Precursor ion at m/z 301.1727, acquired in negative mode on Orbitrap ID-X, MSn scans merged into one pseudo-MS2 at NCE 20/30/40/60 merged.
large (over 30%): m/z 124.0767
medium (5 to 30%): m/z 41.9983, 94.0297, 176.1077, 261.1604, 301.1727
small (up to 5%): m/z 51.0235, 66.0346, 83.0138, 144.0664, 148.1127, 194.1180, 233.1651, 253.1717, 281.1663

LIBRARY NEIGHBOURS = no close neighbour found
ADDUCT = [M-H]-
CANDIDATE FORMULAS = C10H25ClF2N6 (+0.8 ppm), C15H24F2N2O2 (-2.0 ppm), C8H21F3N8O (+3.1 ppm), C10H22N8O3 (-5.0 ppm); 9 CHNOPSFCl formulas within 5 ppm
FORMULA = C15H24F2N2O2
PRECURSOR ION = C15H23F2N2O2-
DIAGNOSTIC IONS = 41.9983 = cyanate
SMILES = CC(C)NC(=O)C1CCCC(NC(=O)C2C(C)C2(F)F)C1
